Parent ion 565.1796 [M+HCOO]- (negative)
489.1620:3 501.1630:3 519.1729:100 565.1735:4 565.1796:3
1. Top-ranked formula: C26H27F3N2O6
2. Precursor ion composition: C27H28F3N2O8-
3. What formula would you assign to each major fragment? 519.1729 C26H26F3N2O6-
4. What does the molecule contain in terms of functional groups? amide, alcohol, benzene ring, indole, aryl fluoride
5. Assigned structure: c1cc(C2(C(=O)Nc3cc4cc(C(C)(C)CO)n(CC(O)CO)c4cc3F)CC2)cc2c1OC(F)(F)O2
6. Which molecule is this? Tezacaftor
7. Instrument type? Orbitrap ID-X
8. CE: 15% (normalized)
